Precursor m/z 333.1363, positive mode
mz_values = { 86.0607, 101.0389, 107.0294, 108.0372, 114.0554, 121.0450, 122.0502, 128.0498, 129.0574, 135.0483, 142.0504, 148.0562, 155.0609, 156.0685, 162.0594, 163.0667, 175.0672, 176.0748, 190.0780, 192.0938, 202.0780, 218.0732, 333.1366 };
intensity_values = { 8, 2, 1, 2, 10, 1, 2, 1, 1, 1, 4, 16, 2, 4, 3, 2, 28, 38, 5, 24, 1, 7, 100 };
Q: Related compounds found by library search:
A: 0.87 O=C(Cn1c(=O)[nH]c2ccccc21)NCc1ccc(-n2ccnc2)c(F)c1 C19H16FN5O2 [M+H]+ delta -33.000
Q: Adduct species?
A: [M+H]+
Q: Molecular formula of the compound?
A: C16H17FN4O3
Q: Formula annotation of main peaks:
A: 192.0938 C10H11FN3+; 176.0748 C10H9FN2+; 175.0672 C10H8FN2+; 148.0562 C9H7FN+; 114.0554 C5H8NO2+
Q: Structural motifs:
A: amide, lactam, benzene ring, morpholine, imidazole, aryl fluoride
Q: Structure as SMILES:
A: O=C(CN1CCOCC1=O)NCc1ccc(-n2ccnc2)c(F)c1
Q: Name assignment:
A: N-{[3-fluoro-4-(1H-imidazol-1-yl)phenyl]methyl}-2-(3-oxomorpholin-4-yl)acetamide
Q: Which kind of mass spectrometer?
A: Bruker timsTOF Pro 2
Q: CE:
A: stepped 20/40/60 eV
Q: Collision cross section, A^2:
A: 180.5
